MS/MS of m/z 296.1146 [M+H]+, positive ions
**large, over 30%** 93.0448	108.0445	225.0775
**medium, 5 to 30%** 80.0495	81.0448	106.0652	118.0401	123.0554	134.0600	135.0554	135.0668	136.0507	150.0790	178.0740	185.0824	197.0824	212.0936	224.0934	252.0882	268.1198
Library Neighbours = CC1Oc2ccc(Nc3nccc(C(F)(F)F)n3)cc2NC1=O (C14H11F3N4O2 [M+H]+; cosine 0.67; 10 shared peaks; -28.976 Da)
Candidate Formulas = C9H18ClF4N3O (-0.4 ppm), C15H13N5O2 (+1.4 ppm), C7H14F5N5O2 (+1.9 ppm), C9H19Cl2N7 (-1.9 ppm); 15 CHNOPSFCl formulas within 5 ppm
Formula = C15H13N5O2
Smiles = CC1Oc2ccc(Nc3ncnc4[nH]ccc34)cc2NC1=O
Instrument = Orbitrap ID-X
Collision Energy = NCE 60%
